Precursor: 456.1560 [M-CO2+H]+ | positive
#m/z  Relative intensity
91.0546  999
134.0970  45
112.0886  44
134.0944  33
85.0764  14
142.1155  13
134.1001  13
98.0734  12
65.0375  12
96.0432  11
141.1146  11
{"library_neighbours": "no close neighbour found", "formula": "C22H24F3N3O5S", "diagnostic_ions": "91.0546 = benzyl/tropylium", "groups": "amide, sulfonamide, carbamate, benzene ring, piperazine, trifluoromethyl", "smiles": "CC(NC(=O)OCc1ccccc1)C(=O)N1CCN(S(=O)(=O)c2cccc(C(F)(F)F)c2)CC1", "instrument": "Bruker timsTOF Pro 2", "collision_energy": "60 eV", "ccs": "200.8"}
